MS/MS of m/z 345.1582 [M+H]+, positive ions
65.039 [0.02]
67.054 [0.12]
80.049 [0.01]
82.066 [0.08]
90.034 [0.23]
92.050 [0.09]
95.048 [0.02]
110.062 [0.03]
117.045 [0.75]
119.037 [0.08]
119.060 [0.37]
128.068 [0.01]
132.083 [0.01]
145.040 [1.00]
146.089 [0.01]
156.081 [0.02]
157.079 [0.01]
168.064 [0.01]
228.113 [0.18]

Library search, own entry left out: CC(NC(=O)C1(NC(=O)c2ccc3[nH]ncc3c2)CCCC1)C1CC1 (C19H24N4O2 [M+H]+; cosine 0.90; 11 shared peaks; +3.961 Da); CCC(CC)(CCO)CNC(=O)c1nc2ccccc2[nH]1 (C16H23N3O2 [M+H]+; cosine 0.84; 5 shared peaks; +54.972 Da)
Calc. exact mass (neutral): 344.1485
Formula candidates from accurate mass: C12H26F2N4OS2 (-2.0 ppm), C17H20N4O4 (+7.2 ppm), C21H25ClO2 (-9.8 ppm); 61 CHNOPSFCl formulas within 10 ppm
Provide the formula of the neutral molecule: C17H20N4O4
What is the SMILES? COC(=O)CNC(=O)C1(NC(=O)c2ccc3[nH]ncc3c2)CCCC1
Known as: methyl 2-{[1-(1H-indazole-5-amido)cyclopentyl]formamido}acetate
Instrument: Bruker timsTOF Pro 2
Energy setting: 60 eV
Collision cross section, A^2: 198.2
